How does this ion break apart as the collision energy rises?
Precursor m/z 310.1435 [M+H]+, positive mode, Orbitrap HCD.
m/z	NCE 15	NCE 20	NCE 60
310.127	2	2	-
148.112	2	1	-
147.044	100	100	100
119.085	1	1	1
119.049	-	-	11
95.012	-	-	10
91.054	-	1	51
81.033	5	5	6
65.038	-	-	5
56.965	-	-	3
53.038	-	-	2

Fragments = 147.044 C9H7O2+; 119.049 C8H7O+; 91.054 C7H7+
Formula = C19H19NO3
Smiles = CCC(C(=O)NCc1ccc(-c2ccoc2)o1)c1ccccc1
